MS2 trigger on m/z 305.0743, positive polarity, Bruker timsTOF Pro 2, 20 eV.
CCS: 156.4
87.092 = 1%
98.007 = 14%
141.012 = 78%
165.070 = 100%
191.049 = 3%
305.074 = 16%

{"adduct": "[M+H]+", "formula": "C10H16N4O3S2", "fragments": "165.070 C5H13N2O2S+, 141.012 C5H5N2OS+, 98.007 C4H4NS+", "groups": "sulfonamide, urea, piperazine, thiazole", "smiles": "CS(=O)(=O)N1CCN(C(=O)NCc2nccs2)CC1", "name": "4-methanesulfonyl-N-[(1,3-thiazol-2-yl)methyl]piperazine-1-carboxamide"}
